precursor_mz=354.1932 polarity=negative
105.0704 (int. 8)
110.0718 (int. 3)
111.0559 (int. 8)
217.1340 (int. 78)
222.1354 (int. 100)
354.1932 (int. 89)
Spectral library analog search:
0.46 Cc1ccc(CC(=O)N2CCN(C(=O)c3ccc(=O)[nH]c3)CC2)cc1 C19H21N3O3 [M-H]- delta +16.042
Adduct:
[M-H]-
Exact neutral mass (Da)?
355.2008
Formula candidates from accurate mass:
C15H30FNO7 (-0.4 ppm), C11H29N7O4S (+0.9 ppm), C19H25N5O2 (-1.0 ppm), C16H34FNO2S2 (-2.9 ppm), C13H31Cl2N7 (-3.7 ppm); 16 CHNOPSFCl formulas within 5 ppm
Formula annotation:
C19H25N5O2
Identify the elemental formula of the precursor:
C19H24N5O2-
Formula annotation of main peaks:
222.1354 C10H16N5O-; 217.1340 C13H17N2O-; 111.0559 C5H7N2O-
What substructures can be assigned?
amide; urea; benzene ring; piperazine; pyrazole
Tentative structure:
c1cc(C)ccc1CC(=O)N1CCN(C(=O)Nc2cc(C)nn2C)CC1
Which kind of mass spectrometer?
Orbitrap ID-X
Collision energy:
20% (normalized)
